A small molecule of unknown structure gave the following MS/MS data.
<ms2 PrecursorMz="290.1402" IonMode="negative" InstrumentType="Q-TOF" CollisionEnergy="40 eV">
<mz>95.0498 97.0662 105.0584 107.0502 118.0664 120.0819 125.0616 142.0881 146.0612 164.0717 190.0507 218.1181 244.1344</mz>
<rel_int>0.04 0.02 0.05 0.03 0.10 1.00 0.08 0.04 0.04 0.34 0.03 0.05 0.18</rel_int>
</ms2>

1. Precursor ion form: [M-H]-
2. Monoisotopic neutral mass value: 291.1471
3. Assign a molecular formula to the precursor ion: C16H20NO4-
4. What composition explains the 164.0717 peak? C9H10NO2-
5. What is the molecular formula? C16H21NO4
6. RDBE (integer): 7
7. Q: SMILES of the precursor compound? O=C(O)CCc1cccc(NC(=O)CC2CCCCO2)c1
